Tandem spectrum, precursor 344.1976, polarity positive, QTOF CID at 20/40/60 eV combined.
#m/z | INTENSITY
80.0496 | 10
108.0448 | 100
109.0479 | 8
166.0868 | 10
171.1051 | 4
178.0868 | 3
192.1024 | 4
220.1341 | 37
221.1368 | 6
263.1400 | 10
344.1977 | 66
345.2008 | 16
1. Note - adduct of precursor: [M+H]+
2. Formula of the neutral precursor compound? C19H25N3O3
3. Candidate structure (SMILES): COc1cc(OC)cc(N2CCC(NC(=O)c3cccn3C)CC2)c1
